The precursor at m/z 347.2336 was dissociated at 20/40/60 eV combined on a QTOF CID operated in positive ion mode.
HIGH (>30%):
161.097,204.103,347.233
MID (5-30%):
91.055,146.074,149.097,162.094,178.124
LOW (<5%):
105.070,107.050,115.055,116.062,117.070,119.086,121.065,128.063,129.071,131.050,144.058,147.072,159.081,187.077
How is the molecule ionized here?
[M+H]+
Which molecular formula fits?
C20H30N2O3
Annotated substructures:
methoxy, urea, benzene ring
What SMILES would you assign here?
COc1cccc2c1CCN(C(=O)NCCC1CCOC(C)C1)CC2
